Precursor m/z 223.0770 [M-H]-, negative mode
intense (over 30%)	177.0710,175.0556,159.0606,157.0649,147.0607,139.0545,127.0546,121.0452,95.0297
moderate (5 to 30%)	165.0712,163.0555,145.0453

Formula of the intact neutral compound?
C12H13FO3
Structural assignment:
O=C(O)C1(c2ccc(F)cc2)CCOCC1
Instrument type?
Orbitrap ID-X
CE:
60% (normalized)
